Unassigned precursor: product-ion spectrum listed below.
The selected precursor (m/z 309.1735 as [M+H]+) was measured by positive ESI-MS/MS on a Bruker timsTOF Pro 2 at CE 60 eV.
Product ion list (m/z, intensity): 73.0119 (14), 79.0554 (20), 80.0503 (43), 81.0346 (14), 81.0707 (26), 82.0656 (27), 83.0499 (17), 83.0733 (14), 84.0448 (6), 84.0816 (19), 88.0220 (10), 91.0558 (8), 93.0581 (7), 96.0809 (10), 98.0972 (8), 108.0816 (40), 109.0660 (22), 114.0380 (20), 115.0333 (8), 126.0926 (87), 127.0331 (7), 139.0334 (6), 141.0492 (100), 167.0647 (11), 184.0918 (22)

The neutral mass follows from [M+H]+ as 309.1735 - 1.0073 = 308.1662 Da.
My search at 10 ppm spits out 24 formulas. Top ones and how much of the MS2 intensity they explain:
C12H22F2N4O3 +0.7 ppm, 96%
C15H24N4OS -2.8 ppm, 100%
C12H25FN4O2S -6.5 ppm, 97%
C13H29N2O2PS -8.2 ppm, 96%
Looks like C15H24N4OS is the answer: fragments fit, -2.8 ppm, RDBE 6.
Reading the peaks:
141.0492 C6H9N2S+, loss of C9H16N2O
126.0926 C7H12NO+, loss of C8H13N3S
108.0816 C7H10N+, loss of C8H15N3OS
82.0656 C5H8N+, loss of C10H17N3OS
80.0503 C5H6N+, loss of C10H19N3OS
Which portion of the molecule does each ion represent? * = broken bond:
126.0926 *C(=O)CC1CCCNC1
82.0656 *C1CCCNC1
It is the C15H24N4OS compound drawn as Cc1cnc(N2CCN(C(=O)CC3CCCNC3)CC2)s1.
